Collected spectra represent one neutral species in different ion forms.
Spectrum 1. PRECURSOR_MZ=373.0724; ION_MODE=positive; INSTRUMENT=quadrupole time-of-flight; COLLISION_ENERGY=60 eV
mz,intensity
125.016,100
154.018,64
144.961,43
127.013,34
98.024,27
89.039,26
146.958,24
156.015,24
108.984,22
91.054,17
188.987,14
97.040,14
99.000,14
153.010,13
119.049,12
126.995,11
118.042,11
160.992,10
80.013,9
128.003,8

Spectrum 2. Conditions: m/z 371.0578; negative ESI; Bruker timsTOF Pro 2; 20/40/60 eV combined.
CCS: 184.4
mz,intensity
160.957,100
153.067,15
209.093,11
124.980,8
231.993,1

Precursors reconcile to 372.0651 from 373.0724 as [M+H]+; 372.0651 from 371.0578 as [M-H]-.
Deduce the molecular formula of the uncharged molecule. C16H18Cl2N2O4. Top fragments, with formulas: from the [M-H]- precursor, 209.093 C10H13N2O3-, 160.957 C6H3Cl2O-, 153.067 C7H9N2O2-, 124.980 C6H2ClO-. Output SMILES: CC(Oc1ccc(Cl)cc1Cl)C(=O)NC1CC(=O)N(C(C)C)C1=O.
